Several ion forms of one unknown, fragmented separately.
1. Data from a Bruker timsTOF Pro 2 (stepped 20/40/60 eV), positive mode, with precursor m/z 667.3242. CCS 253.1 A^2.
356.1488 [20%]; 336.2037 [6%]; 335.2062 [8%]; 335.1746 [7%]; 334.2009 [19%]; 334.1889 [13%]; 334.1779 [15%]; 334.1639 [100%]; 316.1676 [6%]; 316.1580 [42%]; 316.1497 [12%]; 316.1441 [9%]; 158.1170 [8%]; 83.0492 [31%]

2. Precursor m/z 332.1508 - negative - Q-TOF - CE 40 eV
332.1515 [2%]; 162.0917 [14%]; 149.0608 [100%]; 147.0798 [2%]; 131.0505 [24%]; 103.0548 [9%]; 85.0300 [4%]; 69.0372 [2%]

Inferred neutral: 333.1585 from 667.3242 as [2M+H]+; 333.1581 from 332.1508 as [M-H]-
Molecular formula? C18H23NO5. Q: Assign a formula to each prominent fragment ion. from the [2M+H]+ precursor, 334.1639 C18H24NO5+; 158.1170 C8H16NO2+; 83.0492 C5H7O+. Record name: 4-(3-{7-methyl-2,6-dioxa-9-azaspiro[4.5]decan-9-yl}-3-oxopropyl)benzoic acid. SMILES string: c1(C(=O)O)ccc(CCC(=O)N2CC(C)OC3(CCOC3)C2)cc1.
